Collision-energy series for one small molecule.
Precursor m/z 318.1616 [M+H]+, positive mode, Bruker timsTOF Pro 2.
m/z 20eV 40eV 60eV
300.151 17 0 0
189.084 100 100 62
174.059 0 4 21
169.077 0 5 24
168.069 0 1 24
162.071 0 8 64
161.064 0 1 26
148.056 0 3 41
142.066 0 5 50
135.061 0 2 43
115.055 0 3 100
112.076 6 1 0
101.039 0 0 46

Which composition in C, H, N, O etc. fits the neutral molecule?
C17H20FN3O2
Identify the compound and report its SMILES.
CC(NC(=O)C1CC(C)(O)C1)c1ccc(-n2cccn2)c(F)c1
